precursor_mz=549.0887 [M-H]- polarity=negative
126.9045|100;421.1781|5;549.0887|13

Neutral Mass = 550.0978
Formula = C25H23IN6O
Fragments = 421.1781 C25H21N6O-, 126.9045 I-
Neutral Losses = HI (hydrogen iodide) to 421.1781
Smiles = CN1CCN(c2ccc3nc(-c4ccc5nc(-c6ccc(O)c(I)c6)[nH]c5c4)[nH]c3c2)CC1
Instrument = Orbitrap ID-X
Collision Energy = NCE 45
